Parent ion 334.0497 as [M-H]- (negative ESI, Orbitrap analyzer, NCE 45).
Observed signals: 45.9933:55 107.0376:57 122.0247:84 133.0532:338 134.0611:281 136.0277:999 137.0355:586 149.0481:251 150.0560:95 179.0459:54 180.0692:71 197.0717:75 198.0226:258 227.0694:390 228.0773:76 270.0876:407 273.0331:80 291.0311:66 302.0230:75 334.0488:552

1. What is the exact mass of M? 335.0576
2. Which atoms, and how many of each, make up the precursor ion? C14H12N3O5S-
3. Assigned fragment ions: 302.0230 C13H8N3O4S-; 273.0331 C13H9N2O3S-; 198.0226 C8H8NO3S-; 137.0355 C6H5N2O2-; 136.0277 C6H4N2O2-; 134.0611 C8H8NO-; 133.0532 C8H7NO-; 122.0247 C6H4NO2-
4. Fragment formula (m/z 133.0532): C8H7NO-
5. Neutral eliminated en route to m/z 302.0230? CH4O
6. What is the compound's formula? C14H13N3O5S
7. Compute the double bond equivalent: 10
8. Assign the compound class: Sulfanilides
9. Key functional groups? amide; aniline nitrogen; nitro; sulfonamide; benzene ring
10. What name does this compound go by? sulfanitran
11. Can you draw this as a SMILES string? CC(=O)Nc1ccc(S(=O)(=O)Nc2ccc([N+](=O)[O-])cc2)cc1
